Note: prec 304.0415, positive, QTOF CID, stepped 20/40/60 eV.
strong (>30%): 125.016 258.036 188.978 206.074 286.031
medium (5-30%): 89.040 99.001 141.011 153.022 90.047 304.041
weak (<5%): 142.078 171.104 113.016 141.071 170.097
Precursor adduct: [M+H]+. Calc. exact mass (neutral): 303.0332. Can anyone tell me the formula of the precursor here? C12H15ClNO4S+. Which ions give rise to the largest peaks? 286.031 C12H13ClNO3S+, 258.036 C11H13ClNO2S+, 188.978 C7H6ClO2S+, 125.016 C7H6Cl+, 90.047 C7H6+, 89.040 C7H5+. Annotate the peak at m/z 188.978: C7H6ClO2S+. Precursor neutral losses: H2O (water) to 286.031; CH2O2 (formic acid (or H2O + CO)) to 258.036. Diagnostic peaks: 125.016 = chlorobenzyl. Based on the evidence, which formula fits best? C12H14ClNO4S. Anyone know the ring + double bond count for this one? 6. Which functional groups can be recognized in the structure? carboxylic acid, sulfonamide, benzene ring, pyrrolidine, aryl chloride. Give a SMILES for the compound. Cc1ccc(S(=O)(=O)N2CCC(C(=O)O)C2)c(Cl)c1.
